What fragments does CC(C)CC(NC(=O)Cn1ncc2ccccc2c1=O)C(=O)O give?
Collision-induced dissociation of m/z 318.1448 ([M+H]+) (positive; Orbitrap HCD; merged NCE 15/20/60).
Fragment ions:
104.049:35 130.029:21 132.044:223 159.055:872 187.050:999
